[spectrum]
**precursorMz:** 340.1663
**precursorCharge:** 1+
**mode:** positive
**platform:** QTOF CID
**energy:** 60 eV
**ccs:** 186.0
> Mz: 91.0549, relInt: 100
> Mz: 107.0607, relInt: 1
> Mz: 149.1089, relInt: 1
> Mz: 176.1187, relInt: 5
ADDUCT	[M+H]+
FORMULA	C19H21N3O3
FRAGMENTS	176.1187 C10H14N3+; 91.0549 C7H7+
SMILES	CC1CN(C(=O)c2ccc(OCc3ccccc3)cn2)CC(=O)N1C
